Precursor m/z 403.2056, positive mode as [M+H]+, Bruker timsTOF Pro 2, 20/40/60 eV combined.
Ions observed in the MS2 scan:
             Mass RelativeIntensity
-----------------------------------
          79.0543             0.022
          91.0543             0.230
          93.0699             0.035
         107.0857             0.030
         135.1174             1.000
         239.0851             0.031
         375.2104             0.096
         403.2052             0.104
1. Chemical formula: C22H30N2O3S
2. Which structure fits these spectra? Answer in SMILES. O=C(N1CCN(S(=O)(=O)Cc2ccccc2)CC1)C12CC3CC(CC(C3)C1)C2
